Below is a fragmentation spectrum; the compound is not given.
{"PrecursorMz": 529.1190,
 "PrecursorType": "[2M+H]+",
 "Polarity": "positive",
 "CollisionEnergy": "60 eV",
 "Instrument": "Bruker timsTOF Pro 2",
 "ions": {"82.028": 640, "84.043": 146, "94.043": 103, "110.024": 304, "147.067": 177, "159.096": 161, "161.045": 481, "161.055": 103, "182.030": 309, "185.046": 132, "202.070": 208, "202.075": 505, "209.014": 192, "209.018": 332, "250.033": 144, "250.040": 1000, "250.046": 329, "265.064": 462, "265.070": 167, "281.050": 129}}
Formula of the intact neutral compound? C12H12N2O3S
Write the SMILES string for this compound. c1(C)cc(C(=O)Nc2cccc(S(C)=O)c2)on1
